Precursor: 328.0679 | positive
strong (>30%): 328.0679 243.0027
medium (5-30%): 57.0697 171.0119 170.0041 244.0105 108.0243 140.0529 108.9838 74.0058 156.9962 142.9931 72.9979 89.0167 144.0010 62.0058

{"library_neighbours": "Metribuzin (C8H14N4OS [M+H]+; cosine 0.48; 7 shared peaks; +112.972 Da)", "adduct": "[M+H]+", "formula": "C14H15ClFN3OS", "fragments": "244.0105 C9H8ClFN3S+, 140.0529 C7H10NS+, 108.9838 C6H2Cl+, 108.0243 C6H3FN+, 57.0697 C4H9+", "diagnostic_ions": "57.0697 = butyl cation", "smiles": "CC(C)(C)C(=O)c1sc(Nc2ccc(F)c(Cl)c2)nc1N", "instrument": "Orbitrap ID-X, MSn scans merged into one pseudo-MS2", "collision_energy": "stepped or merged NCE 20/40/45/60"}
